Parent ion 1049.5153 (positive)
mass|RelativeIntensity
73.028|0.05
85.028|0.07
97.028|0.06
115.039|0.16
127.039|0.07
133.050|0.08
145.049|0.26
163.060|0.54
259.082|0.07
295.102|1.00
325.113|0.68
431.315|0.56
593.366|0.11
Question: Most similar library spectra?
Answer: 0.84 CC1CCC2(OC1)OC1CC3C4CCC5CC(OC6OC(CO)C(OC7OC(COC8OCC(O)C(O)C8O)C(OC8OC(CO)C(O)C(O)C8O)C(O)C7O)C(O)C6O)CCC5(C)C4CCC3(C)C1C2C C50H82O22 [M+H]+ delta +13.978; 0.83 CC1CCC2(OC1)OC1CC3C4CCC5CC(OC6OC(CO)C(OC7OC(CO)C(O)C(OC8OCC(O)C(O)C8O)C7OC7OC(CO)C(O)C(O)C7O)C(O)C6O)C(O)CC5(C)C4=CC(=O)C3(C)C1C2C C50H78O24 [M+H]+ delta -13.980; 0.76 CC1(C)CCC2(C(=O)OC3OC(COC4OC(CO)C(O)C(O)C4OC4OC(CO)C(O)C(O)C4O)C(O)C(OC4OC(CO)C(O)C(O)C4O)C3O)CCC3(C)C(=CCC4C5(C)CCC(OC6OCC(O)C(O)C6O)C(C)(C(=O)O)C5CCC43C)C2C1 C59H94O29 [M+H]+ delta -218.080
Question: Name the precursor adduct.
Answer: [M+H]+
Question: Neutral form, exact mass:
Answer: 1048.5090
Question: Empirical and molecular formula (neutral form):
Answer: C50H80O23
Question: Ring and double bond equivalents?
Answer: 11
Question: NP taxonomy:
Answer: Terpenoids / Steroids
Question: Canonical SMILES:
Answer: CC1CCC2(OC1)OC1CC3C4CCC5CC(OC6OC(CO)C(OC7OC(CO)C(O)C(OC8OCC(O)C(O)C8O)C7OC7OC(CO)C(O)C(O)C7O)C(O)C6O)CCC5(C)C4CC(=O)C3(C)C1C2C
Question: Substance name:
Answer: Terrestrosin D
Question: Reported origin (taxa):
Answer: Tribulus terrestris, Chlorophytum malayense and others
Question: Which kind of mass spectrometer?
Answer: Orbitrap ID-X
Question: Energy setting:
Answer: NCE 15
